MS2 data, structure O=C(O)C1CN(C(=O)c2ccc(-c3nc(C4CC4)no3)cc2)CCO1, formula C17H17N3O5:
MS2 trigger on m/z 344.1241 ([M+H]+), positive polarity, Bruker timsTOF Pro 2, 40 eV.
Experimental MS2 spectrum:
m/z,abundance,assignment
103.018,8,C7H3O+
104.026,63,
132.021,52,
140.050,7,C10H6N+
157.077,3,C10H9N2+
168.045,3,C11H6NO+
185.070,5,C11H9N2O+
213.066,100,C12H9N2O2+
